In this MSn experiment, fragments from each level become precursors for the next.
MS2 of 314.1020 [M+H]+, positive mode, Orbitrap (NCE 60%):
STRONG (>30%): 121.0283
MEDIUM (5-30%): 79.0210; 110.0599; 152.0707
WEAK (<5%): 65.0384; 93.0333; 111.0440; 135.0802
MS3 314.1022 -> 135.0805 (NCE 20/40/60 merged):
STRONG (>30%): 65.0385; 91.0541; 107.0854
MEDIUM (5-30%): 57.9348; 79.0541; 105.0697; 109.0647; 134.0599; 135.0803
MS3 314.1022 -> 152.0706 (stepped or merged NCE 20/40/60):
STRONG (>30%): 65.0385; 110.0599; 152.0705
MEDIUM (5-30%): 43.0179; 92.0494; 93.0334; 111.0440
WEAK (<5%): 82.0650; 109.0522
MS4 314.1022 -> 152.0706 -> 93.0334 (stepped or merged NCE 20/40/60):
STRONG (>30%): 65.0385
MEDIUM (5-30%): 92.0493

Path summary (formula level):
C17H16NO5+ -(C9H6O3)-> C8H10NO2+ -(C2H5NO)-> C6H5O+
Question: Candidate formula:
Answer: C17H15NO5
Question: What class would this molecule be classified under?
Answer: Phenylpropanoids and polyketides / Depsides and depsidones
Question: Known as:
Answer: Benorilate
Question: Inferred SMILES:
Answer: CC(=O)Nc1ccc(OC(=O)c2ccccc2OC(C)=O)cc1
